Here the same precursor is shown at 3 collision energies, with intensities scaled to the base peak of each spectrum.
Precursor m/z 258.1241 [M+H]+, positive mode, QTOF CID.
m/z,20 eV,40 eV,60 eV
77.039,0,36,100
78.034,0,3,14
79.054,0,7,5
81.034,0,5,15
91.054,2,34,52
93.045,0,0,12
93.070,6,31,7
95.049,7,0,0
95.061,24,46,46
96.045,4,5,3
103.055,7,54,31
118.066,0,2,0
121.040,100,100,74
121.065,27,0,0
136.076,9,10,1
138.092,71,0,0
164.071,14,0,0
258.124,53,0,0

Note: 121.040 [C6H5N2O+] is the top peak at low CE, replaced by 77.039 [C6H5+] once the energy is high.
Question: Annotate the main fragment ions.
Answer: 164.071 C9H10NO2+; 138.092 C8H12NO+; 136.076 C8H10NO+; 121.065 C8H9O+; 121.040 C6H5N2O+; 103.055 C8H7+; 95.061 C5H7N2+; 93.070 C7H9+
Question: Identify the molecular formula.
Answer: C14H15N3O2
Question: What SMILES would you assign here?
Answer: O=C(Nc1ccncc1)N1CCCC1c1ccco1
